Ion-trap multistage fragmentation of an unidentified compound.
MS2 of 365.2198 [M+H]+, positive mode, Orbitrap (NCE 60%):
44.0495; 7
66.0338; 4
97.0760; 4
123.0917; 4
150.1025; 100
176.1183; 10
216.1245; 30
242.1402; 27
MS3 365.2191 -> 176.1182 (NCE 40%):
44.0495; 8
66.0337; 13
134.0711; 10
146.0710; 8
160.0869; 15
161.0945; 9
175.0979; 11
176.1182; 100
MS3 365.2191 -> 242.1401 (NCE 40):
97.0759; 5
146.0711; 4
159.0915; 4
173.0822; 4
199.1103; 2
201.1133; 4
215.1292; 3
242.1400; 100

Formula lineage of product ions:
C19H25N8+ -(C9H11N5)-> C10H14N3+
C19H25N8+ -(C6H9N3)-> C13H16N5+
Q: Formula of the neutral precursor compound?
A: C19H24N8
Q: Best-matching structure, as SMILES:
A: Cc1cc(C)n(-c2cc(N3CCN(c4ncnc(C)c4C)CC3)ncn2)n1
Q: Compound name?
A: 4-(3,5-dimethyl-1H-pyrazol-1-yl)-6-[4-(5,6-dimethylpyrimidin-4-yl)piperazin-1-yl]pyrimidine
